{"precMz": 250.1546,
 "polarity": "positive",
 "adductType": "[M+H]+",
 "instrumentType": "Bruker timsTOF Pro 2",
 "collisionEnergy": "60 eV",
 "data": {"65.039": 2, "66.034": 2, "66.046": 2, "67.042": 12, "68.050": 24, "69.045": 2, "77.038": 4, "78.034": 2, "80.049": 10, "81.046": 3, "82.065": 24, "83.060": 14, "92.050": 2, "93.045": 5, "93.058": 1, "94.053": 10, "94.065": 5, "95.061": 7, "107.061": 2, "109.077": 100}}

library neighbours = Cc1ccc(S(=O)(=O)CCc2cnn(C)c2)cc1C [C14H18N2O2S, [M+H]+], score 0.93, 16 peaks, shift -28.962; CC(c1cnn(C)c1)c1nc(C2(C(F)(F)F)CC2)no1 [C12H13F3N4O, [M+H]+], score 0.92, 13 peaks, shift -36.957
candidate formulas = C13H19N3O2 (-1.6 ppm), C8H20ClN7 (+1.8 ppm), C11H18F3N3 (+8.2 ppm), C12H24ClNO2 (-9.0 ppm); 7 CHNOPSFCl formulas within 10 ppm
formula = C13H19N3O2
smiles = CC(C(=O)N1CCC2CC2(O)C1)c1cnn(C)c1
name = rac-1-[(1R,6R)-1-hydroxy-3-azabicyclo[4.1.0]heptan-3-yl]-2-(1-methyl-1H-pyrazol-4-yl)propan-1-one
